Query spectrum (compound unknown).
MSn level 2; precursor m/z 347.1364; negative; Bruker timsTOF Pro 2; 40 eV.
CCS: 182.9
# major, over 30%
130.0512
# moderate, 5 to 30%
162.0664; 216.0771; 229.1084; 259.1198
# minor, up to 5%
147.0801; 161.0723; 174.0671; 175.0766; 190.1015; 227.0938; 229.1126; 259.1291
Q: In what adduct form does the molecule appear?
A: [M-H]-
Q: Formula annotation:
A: C16H20N4O5
Q: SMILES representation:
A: c1(C)c(CCC(=O)N2CCOC(C(=O)O)C2)c(C)nc2cc(O)nn12
